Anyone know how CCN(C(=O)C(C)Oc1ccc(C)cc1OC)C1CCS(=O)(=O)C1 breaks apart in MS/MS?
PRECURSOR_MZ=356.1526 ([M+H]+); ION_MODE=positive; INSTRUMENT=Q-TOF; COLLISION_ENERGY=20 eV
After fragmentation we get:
137.0603;0.04 | 138.0679;0.05 | 162.0590;0.03 | 164.0745;0.07 | 165.0917;1.00 | 356.1527;0.06
